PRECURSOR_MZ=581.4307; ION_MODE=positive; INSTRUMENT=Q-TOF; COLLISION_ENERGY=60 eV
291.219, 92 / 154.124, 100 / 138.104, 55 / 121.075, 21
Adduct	[2M+H]+
Formula	C16H26N4O
Fragments	291.219 C16H27N4O+, 154.124 C9H16NO+, 138.104 C7H12N3+, 121.075 C7H9N2+
Rdbe	6
Smiles	CC(CC(=O)N1CCCc2n[nH]cc2C1)C1CCCNC1
